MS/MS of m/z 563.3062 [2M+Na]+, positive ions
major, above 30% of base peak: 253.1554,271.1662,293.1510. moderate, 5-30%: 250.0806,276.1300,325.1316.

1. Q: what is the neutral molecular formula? C13H22N2O4
2. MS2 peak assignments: 253.1554 C13H21N2O3+
3. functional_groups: carboxylic acid, amide, pyrrolidine
4. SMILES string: CC(=O)N1CCCC1C(=O)NC(C)(C)CCC(=O)O
5. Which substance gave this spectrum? 4-[(1-acetylpyrrolidin-2-yl)formamido]-4-methylpentanoic acid
6. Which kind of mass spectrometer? Bruker timsTOF Pro 2
7. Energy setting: 20/40 eV combined
8. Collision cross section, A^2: 217.9
